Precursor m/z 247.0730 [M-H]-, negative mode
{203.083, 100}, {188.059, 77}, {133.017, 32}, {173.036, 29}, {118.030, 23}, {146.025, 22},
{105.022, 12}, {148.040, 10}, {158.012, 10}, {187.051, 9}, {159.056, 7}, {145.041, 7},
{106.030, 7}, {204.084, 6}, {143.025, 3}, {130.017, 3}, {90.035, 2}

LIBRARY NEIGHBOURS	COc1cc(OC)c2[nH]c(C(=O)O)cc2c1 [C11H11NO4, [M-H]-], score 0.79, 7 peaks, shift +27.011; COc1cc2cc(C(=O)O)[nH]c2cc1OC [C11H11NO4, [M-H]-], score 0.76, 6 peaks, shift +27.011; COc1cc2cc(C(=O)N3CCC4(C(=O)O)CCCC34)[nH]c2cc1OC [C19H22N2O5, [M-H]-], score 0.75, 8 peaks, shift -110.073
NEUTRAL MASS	248.0797
FORMULA	C12H12N2O4
FRAGMENTS	203.083 C11H11N2O2-; 188.059 C10H8N2O2-; 173.036 C9H5N2O2-
SMILES	COc1ccc(-c2cc(C(=O)O)[nH]n2)cc1OC
INSTRUMENT	Bruker timsTOF Pro 2
COLLISION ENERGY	stepped 20/40/60 eV
